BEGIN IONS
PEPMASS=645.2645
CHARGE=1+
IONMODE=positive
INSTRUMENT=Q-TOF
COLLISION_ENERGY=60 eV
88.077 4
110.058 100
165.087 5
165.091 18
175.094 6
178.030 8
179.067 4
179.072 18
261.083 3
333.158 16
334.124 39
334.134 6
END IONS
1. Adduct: [2M+Na]+
2. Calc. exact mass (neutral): 311.1369
3. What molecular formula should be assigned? C15H21NO6
4. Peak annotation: 179.072 C10H11O3+; 110.058 C4H9NNaO+; 88.077 C4H10NO+
5. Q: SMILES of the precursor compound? COCCN(CC(=O)O)C(=O)c1cc(OC)c(C)c(OC)c1
